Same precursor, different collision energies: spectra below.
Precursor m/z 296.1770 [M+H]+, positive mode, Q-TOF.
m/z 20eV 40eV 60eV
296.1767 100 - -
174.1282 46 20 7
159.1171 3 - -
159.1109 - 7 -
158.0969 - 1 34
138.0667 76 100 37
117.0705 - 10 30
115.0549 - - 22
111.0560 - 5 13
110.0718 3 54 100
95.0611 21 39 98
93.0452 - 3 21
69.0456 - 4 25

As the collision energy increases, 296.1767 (C18H22N3O+) gives way to 110.0718 (C5H8N3+) as the dominant ion.
{"fragments": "174.1282 C12H16N+, 158.0969 C11H12N+, 138.0667 C6H8N3O+, 117.0705 C9H9+, 115.0549 C9H7+, 110.0718 C5H8N3+, 95.0611 C5H7N2+, 93.0452 C5H5N2+", "formula": "C18H21N3O", "smiles": "Cc1nccc(C(=O)NC2CCc3ccc(C(C)C)cc32)n1"}
